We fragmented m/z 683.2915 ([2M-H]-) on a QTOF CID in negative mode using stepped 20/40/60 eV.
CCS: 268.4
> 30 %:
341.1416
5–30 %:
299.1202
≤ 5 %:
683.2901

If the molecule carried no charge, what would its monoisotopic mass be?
342.1492
Based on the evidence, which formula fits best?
C18H19FN4O2
Assigned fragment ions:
341.1416 C18H18FN4O2-
In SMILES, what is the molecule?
Nc1nc(O)cc(C2CCN(C(=O)C3(c4ccccc4F)CC3)C2)n1
What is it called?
2-amino-6-{1-[1-(2-fluorophenyl)cyclopropanecarbonyl]pyrrolidin-3-yl}pyrimidin-4-ol
